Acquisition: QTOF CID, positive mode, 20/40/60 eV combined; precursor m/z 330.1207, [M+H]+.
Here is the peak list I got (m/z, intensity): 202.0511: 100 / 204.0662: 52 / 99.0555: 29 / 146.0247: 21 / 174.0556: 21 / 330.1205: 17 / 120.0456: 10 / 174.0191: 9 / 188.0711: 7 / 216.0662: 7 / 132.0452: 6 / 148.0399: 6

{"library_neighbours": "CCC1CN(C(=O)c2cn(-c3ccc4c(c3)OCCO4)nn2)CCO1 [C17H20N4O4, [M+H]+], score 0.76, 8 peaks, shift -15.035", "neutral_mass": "329.1124", "formula": "C15H15N5O4", "fragments": "99.0555 C4H7N2O+", "smiles": "O=C1CN(C(=O)c2cn(-c3ccc4c(c3)OCCO4)nn2)CCN1"}
